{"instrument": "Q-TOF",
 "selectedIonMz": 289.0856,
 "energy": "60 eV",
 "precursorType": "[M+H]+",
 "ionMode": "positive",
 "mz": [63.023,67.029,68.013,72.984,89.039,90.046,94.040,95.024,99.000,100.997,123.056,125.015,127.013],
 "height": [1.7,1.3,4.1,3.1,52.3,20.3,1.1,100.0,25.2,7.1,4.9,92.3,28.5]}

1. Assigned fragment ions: 125.015 C7H6Cl+, 90.046 C7H6+, 89.039 C7H5+
2. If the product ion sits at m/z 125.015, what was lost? C7H8N4O
3. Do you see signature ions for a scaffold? 125.015 = chlorobenzyl
4. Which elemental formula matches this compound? C14H13ClN4O
5. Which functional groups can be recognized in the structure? benzene ring, pyrazole, aryl chloride
6. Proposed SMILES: CCn1cc(-c2nc(Cc3ccc(Cl)cc3)no2)cn1
